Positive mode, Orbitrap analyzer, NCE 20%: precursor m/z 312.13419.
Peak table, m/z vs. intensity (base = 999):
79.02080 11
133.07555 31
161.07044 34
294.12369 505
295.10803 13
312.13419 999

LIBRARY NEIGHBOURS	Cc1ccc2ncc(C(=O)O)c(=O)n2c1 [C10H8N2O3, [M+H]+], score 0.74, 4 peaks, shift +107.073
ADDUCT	[M+H]+
FORMULA	C17H17N3O3
FRAGMENTS	294.12369 C17H16N3O2+, 161.07044 C9H9N2O+, 133.07555 C8H9N2+
SMILES	O=C(Nc1ccc2c(c1)OCCO2)c1ncnc2c1CCCC2
